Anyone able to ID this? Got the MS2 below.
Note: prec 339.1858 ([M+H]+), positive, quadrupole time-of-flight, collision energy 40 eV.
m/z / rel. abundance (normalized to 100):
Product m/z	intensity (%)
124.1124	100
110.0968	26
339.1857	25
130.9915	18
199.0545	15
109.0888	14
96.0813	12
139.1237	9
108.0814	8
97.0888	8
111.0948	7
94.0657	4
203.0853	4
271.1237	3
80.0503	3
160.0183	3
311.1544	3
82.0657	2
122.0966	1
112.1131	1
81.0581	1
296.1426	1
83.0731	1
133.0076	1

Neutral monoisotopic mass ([M+H]+): 339.1858 - 1.0073 = 338.1785 Da
formula_candidates=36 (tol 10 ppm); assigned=C16H26N4O2S; error=+2.6 ppm; rdbe=6
Annotated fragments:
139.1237 C8H15N2+, loss of C8H12N2O2S
130.9915 C3H3N2O2S+, loss of C13H24N2
124.1124 C8H14N+, loss of C8H13N3O2S
110.0968 C7H12N+, loss of C9H15N3O2S
109.0888 C7H11N+, loss of C9H16N3O2S
108.0814 C7H10N+, loss of C9H17N3O2S
96.0813 C6H10N+, loss of C10H17N3O2S
Proposed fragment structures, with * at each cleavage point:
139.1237 *N1CCC2(CCCN2C)C1
130.9915 *n1cc(S(*)(=O)=O)cn1
124.1124 *CCC1(C*)CCCN1C
What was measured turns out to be C1CCCC1n1cc(S(=O)(=O)N2CCC3(CCCN3C)C2)cn1, i.e. C16H26N4O2S.
The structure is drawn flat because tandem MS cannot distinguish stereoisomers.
